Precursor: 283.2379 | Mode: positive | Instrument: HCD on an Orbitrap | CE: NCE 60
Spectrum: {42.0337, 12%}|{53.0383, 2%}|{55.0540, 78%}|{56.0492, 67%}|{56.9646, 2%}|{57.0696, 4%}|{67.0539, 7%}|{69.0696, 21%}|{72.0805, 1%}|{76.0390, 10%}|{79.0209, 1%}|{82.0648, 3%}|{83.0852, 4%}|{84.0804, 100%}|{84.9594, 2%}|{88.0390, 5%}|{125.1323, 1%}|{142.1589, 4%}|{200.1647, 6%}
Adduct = [M+H]+
Neutral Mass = 282.2307
Precursor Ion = C16H31N2O2+
Diagnostic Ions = 84.0804 = tetrahydropyridinium (piperidine type), 57.0696 = butyl cation
Formula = C16H30N2O2
Rdbe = 3
Groups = amide, secondary amine, piperidine
Name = 2-(piperidin-4-yloxy)-1-(2,2,5,5-tetramethylpiperidin-1-yl)ethan-1-one
Smiles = CC1(C)CCC(C)(C)CN1C(=O)COC1CCNCC1
